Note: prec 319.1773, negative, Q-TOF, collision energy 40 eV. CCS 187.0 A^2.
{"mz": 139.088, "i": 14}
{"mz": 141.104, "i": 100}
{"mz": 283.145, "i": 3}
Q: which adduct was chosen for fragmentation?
[M-H]-
Which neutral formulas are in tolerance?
C16H24N4O3 (-0.8 ppm), C10H25N8O2P (+2.4 ppm), C16H29FO3S (+7.6 ppm); 19 CHNOPSFCl formulas within 10 ppm
Deduce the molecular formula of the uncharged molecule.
C16H24N4O3
Major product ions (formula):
141.104 C7H13N2O-, 139.088 C7H11N2O-
2D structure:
CC(=O)NC1CCCN(C(=O)NCc2c(C)cc(C)[nH]c2=O)C1
